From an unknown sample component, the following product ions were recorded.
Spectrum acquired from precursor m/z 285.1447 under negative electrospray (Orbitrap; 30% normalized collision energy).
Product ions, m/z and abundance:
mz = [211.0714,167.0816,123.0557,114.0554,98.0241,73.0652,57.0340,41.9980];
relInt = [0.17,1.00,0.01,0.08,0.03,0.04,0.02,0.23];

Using [M-H]-, the arithmetic 285.1447 + 1.0073 gives 286.1520 Da for M.
5 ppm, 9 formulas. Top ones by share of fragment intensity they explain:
C8H23ClN6O3 -0.1 ppm, 14%
C14H23FN2OS +1.6 ppm, 19%
C11H24F2N2O2S -2.4 ppm, 34%
C13H25ClF2O2 +3.0 ppm, 4%
C13H22N2O5 -3.1 ppm, 100%
Top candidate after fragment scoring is C13H22N2O5 at -3.1 ppm with RDBE 4.
Key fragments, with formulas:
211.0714 C9H11N2O4-, loss of C4H10O
167.0816 C8H11N2O2-, loss of C5H10O3
114.0554 C5H8NO2-, loss of C8H13NO3
73.0652 C4H9O-, loss of C9H12N2O4
41.9980 CNO-, loss of C12H21NO4; cyanate
On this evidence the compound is Boc-ala-pro-oh (C13H22N2O5), SMILES CC(NC(=O)OC(C)(C)C)C(=O)N1CCCC1C(=O)O.
